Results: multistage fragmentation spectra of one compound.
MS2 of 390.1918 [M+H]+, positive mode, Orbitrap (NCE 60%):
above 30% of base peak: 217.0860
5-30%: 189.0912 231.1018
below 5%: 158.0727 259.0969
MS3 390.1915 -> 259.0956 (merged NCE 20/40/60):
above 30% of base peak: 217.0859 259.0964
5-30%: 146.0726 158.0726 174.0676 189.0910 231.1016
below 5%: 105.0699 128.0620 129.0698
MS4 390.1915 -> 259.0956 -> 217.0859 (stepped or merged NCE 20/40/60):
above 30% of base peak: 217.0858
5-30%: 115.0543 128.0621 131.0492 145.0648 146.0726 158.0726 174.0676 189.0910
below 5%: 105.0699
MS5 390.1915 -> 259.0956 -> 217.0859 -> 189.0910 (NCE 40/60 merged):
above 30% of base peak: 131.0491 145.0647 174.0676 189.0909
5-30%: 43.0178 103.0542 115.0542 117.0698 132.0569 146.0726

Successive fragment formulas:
C21H28NO6+ -(C6H13NO2)-> C15H15O4+ -(C2H2O)-> C13H13O3+ -(CO)-> C12H13O2+
1. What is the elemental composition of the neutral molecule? C21H27NO6
2. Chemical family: Carboxylic acids and derivatives / Amino acids, peptides, and analogues
3. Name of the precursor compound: EiM07-28543
4. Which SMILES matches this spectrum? O(C)c1ccc2c(C)c(CCC(=O)NC(CC(C)C)C(=O)O)c(=O)oc2c1C
